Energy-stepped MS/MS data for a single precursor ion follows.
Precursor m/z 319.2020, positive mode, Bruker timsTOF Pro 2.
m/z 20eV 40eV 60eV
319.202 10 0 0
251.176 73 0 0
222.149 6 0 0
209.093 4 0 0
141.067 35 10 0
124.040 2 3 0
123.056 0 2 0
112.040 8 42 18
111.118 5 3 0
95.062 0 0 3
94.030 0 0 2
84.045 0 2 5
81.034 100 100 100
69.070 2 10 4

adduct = [M+H]+
formula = C18H26N2O3
smiles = O=C(NC1CCCCCCC1)C1CC(=O)N(Cc2ccco2)C1
